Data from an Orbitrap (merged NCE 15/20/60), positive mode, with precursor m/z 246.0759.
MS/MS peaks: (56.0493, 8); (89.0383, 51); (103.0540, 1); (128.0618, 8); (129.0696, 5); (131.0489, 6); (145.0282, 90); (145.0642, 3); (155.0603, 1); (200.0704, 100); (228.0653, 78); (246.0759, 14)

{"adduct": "[M+H]+", "formula": "C13H11NO4", "groups": "carboxylic acid; amide; benzene ring; furan", "smiles": "OC(=O)C1(NC(=O)c2cc3ccccc3o2)CC1"}
